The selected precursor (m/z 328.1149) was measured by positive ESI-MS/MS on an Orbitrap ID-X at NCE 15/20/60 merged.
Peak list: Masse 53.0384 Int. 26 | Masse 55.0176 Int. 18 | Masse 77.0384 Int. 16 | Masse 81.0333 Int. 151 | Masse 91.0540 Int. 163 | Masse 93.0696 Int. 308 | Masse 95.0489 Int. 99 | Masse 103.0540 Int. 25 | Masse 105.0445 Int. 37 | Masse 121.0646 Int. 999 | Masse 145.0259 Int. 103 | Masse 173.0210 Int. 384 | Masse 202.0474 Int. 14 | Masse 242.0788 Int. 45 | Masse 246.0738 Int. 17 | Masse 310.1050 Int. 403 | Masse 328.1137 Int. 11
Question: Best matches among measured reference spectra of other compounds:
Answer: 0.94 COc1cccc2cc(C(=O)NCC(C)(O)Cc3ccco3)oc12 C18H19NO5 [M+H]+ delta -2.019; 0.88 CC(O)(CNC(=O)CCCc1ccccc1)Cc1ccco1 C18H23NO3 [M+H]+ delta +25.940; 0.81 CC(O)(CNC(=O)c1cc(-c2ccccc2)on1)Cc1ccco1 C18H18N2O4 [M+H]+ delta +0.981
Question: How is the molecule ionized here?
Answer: [M+H]+
Question: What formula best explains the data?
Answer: C16H16F3NO3
Question: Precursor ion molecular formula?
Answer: C16H17F3NO3+
Question: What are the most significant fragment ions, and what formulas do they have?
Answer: 310.1050 C16H15F3NO2+, 173.0210 C8H4F3O+, 121.0646 C8H9O+, 93.0696 C7H9+, 91.0540 C7H7+
Question: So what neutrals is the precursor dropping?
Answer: H2O (water) to 310.1050
Question: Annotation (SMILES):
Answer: CC(O)(CNC(=O)c1ccccc1C(F)(F)F)Cc1ccco1
